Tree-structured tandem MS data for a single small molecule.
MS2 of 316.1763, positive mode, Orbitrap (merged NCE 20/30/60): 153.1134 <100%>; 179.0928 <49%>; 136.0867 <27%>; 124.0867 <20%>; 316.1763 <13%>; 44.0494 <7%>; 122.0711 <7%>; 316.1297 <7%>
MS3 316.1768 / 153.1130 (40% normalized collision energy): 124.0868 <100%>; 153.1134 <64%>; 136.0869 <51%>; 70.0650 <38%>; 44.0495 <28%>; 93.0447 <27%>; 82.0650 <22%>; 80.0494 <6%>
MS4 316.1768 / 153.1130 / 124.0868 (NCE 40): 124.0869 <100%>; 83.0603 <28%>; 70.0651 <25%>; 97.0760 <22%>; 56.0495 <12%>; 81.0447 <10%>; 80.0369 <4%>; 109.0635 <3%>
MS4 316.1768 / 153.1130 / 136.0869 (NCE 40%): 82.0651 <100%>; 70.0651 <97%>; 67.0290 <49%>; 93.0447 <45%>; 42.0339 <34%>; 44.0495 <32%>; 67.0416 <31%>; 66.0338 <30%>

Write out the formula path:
C16H22N5O2+, minus C9H9NO2 gives C7H13N4+, minus CH3N gives C6H10N3+
C16H22N5O2+, minus C9H9NO2 gives C7H13N4+, minus H3N gives C7H10N3+
ADDUCT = [M+H]+
FORMULA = C16H21N5O2
SMILES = COc1ccc(NC(=O)NCc2nccc(N(C)C)n2)c(C)c1
